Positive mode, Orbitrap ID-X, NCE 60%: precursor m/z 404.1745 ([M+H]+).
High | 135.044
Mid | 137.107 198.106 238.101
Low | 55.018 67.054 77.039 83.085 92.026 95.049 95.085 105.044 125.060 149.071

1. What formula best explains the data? C19H25N5O3S
2. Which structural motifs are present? amide, methoxy, thioether, benzene ring
3. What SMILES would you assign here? COc1ccc(C(=O)NNC(=O)CSc2nnc(C3CCCCC3)n2C)cc1
